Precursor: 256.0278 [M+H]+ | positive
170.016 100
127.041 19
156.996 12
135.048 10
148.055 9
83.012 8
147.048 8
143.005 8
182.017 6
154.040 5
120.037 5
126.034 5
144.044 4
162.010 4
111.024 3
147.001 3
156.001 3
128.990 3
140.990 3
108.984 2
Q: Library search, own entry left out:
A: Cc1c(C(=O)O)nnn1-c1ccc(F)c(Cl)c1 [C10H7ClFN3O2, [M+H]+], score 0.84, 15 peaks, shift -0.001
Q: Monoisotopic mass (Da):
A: 255.0211
Q: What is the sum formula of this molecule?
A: C10H7ClFN3O2
Q: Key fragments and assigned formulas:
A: 154.040 C9H4N3+
Q: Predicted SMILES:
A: Cc1c(C(=O)O)nnn1-c1ccc(Cl)cc1F
Q: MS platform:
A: Orbitrap ID-X
Q: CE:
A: NCE 60%
